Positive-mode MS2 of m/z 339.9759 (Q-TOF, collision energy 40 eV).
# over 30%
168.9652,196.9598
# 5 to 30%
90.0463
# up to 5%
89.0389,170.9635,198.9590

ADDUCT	[M+H]+
FORMULA	C12H10BrN3O2S
FRAGMENTS	196.9598 C8H6BrO+; 168.9652 C7H6Br+; 90.0463 C7H6+
SMILES	Cc1cc(Br)cc(C(=O)Nc2ncc(C(N)=O)s2)c1
